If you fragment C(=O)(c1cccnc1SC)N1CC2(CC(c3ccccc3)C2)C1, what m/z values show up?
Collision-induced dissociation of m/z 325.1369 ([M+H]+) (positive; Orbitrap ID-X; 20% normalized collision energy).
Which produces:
152.0164 (999), 325.1374 (223), 129.0698 (91), 157.1011 (68), 91.0541 (33)
